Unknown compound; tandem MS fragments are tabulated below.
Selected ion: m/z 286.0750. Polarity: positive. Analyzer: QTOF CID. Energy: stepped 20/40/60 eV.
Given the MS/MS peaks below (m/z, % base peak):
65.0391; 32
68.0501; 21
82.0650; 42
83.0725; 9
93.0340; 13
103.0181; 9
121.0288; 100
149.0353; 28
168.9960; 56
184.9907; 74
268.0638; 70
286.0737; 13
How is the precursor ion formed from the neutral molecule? [M+H]+
Neutral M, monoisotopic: 285.0671
Parent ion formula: C12H16NO5S+
Fragment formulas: 268.0638 C12H14NO4S+, 184.9907 C7H5O4S+, 168.9960 C7H5O3S+, 121.0288 C7H5O2+, 82.0650 C5H8N+
Formula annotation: C12H15NO5S
Which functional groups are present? carboxylic acid, alcohol, sulfonamide, benzene ring
Structure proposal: CCC1(O)CN(S(=O)(=O)c2ccc(C(=O)O)cc2)C1
